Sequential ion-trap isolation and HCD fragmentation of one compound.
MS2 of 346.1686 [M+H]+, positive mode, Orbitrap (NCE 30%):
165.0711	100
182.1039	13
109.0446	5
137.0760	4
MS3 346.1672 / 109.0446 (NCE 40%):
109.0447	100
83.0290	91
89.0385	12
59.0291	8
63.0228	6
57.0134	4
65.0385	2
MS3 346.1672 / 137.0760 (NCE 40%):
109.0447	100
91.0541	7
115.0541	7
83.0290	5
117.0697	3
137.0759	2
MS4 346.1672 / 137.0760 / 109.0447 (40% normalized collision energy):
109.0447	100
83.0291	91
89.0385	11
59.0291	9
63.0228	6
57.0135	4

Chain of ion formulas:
C17H21FN5O2+, minus C10H15N5O2 gives C7H6F+
C17H21FN5O2+, minus C8H11N5O2 gives C9H10F+, minus C2H4 gives C7H6F+
Q: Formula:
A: C17H20FN5O2
Q: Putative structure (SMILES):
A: Cc1nc2n(n1)CCN(C(=O)NC1CCCOc3cc(F)ccc31)C2
